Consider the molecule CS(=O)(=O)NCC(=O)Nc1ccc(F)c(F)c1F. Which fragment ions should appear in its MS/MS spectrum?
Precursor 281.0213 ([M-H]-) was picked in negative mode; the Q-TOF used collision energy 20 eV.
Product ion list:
# strong (> 30 %)
154.011 / 181.022 / 183.037 / 203.044 / 281.021
# medium (5–30 %)
78.987 / 133.992 / 146.023 / 156.027
